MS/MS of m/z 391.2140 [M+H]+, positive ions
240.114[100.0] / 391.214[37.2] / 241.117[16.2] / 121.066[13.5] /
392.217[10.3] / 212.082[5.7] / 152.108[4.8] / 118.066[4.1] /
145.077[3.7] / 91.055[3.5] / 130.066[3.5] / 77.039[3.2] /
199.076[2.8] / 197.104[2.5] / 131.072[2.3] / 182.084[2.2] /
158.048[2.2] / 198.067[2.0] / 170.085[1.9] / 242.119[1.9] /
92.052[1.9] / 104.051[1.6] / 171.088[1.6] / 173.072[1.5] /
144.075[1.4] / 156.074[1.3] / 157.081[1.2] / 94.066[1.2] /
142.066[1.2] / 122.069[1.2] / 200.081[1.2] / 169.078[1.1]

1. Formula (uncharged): C23H26N4O2
2. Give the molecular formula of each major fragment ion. 240.114 C14H14N3O+; 212.082 C12H10N3O+; 152.108 C9H14NO+; 121.066 C8H9O+; 118.066 C8H8N+
3. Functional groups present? methoxy; urea; benzene ring; pyrazole
4. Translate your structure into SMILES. COc1cccc(CN(C)C(=O)Nc2c(C)c(C3CC3)nn2-c2ccccc2)c1
5. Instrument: Bruker timsTOF Pro 2
6. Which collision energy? stepped 20/40/60 eV
7. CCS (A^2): 195.5
